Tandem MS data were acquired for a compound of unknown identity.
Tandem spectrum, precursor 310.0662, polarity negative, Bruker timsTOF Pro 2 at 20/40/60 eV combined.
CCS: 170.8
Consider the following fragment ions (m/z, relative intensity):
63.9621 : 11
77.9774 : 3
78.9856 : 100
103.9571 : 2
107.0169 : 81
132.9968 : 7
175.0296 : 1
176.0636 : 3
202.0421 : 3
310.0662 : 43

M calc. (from [M-H]-): 310.0662 + 1.0073 = 311.0735 Da
Entry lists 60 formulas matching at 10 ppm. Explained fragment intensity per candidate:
C9H18F4NO2PS +0.9 ppm, 99%
C13H14FN3O3S -1.7 ppm, 99%
C16H13N3O2S +2.0 ppm, 99%
C14H18NO3PS -3.3 ppm, 100%
C8H17N5O4S2 +4.1 ppm, 100%
Spectrum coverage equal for C13H14FN3O3S and C8H17N5O4S2. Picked C13H14FN3O3S, -1.7 ppm, RDBE 8.
MS2 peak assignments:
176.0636 C9H7FN3-, loss of C4H6O3S
132.9968 C4H5O3S-, loss of C9H8FN3
107.0169 C3H7O2S-, loss of C10H6FN3O
78.9856 CH3O2S-, loss of C12H10FN3O
63.9621 O2S-, loss of C13H13FN3O
Cleaved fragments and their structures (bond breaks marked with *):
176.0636 *Nc1ccc(-n2cccn2)c(F)c1
132.9968 *C(=O)CS(=O)(=O)CC
107.0169 *CS(=O)(=O)CC
Structure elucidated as CCS(=O)(=O)CC(=O)Nc1ccc(-n2cccn2)c(F)c1; its formula is C13H14FN3O3S.
